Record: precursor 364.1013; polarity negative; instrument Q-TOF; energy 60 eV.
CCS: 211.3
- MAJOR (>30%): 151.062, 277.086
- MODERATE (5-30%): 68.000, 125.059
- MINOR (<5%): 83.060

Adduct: [M-H]-
Formula: C16H20ClN5OS
Precursor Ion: C16H19ClN5OS-
Smiles: CCc1nnc(NC(=O)N2CCN(Cc3ccc(Cl)cc3)CC2)s1
